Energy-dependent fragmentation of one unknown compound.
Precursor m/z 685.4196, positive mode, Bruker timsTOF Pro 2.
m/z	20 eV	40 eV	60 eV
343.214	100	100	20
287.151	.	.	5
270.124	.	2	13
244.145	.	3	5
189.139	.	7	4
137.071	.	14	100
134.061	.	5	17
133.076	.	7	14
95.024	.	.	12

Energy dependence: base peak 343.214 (C19H27N4O2+) at low CE -> 137.071 (C7H9N2O+) at high CE.
1. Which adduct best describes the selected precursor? [2M+H]+
2. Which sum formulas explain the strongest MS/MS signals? 343.214 C19H27N4O2+, 270.124 C15H16N3O2+, 137.071 C7H9N2O+, 134.061 C8H8NO+, 133.076 C8H9N2+, 95.024 C4H3N2O+
3. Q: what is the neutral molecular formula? C19H26N4O2
4. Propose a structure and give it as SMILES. CCC(C)NC(=O)c1ccc(NC(=O)c2ccn(C(C)C)n2)c(C)c1
